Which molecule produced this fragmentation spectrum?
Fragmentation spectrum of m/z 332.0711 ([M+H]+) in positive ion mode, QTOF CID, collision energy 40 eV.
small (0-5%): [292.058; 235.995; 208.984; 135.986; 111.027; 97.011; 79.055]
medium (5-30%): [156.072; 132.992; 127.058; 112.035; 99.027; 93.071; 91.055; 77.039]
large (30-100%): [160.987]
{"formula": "C13H15F2N3OS2", "smiles": "CC(C)(C)c1nnc(CNC(=O)c2ccsc2C(F)F)s1"}
